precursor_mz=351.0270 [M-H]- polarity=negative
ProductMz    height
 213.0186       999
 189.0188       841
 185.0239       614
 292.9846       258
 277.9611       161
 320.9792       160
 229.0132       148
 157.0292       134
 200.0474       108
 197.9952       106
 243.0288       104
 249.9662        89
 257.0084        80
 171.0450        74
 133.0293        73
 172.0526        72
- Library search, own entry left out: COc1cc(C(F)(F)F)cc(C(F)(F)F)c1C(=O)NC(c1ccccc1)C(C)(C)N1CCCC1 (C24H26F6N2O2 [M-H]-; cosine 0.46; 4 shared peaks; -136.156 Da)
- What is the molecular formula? C16H13ClO7
- What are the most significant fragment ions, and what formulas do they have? 213.0186 C12H5O4-, 189.0188 C10H5O4-, 185.0239 C11H5O3-
- Natural-product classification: Shikimates and Phenylpropanoids; Coumarins
- What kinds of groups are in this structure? ketone, phenol, alcohol, methoxy, benzene ring
- Proposed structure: COC1=C(Cl)C(C)(O)c2c(oc(=O)c3c(O)cc(OC)cc23)C1=O
- What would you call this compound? (1R)-2-chloro-1,7-dihydroxy-3,9-dimethoxy-1-methylbenzo[c]chromene-4,6-dione
- What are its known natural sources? Rhizopycnis vagum
- MS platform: Orbitrap ID-X
- Collision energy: NCE 60
